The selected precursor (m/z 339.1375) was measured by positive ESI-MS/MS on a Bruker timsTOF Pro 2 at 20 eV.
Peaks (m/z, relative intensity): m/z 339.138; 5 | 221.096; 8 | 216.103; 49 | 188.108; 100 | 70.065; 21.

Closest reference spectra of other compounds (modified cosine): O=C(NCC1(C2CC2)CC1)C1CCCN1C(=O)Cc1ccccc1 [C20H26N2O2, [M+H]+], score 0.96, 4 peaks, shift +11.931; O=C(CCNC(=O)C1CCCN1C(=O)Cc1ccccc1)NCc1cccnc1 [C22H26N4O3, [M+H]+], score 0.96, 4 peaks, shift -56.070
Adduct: [M+H]+
Determine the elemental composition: C16H22N2O4S
Determine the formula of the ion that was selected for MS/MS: C16H23N2O4S+
Which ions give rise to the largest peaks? 216.103 C13H14NO2+, 188.108 C12H14NO+, 70.065 C4H8N+
What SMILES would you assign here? CS(=O)(=O)CCNC(=O)C1CCCN1C(=O)Cc1ccccc1
